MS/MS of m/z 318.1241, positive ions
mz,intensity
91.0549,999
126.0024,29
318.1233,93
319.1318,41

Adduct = [M+H-H2O]+
Candidate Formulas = C19H17N3O3 (+1.2 ppm), C16H24ClF2NS (-3.6 ppm), C9H23F2N5O2S2 (+3.8 ppm), C19H17F4N (-6.9 ppm), C12H22FN5OS2 (+7.2 ppm); 60 CHNOPSFCl formulas within 10 ppm
Formula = C19H17N3O3
Fragments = 91.0549 C7H7+
Diagnostic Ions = 91.0549 = benzyl/tropylium
Groups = amide; benzene ring
Smiles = C(NC(=O)c1ccccc1NC(=O)c1cc(C)no1)c1ccccc1
Name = N-[2-(benzylcarbamoyl)phenyl]-3-methyl-1,2-oxazole-5-carboxamide
Instrument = Bruker timsTOF Pro 2
Collision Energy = 20/40/60 eV combined
Ccs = 171.6
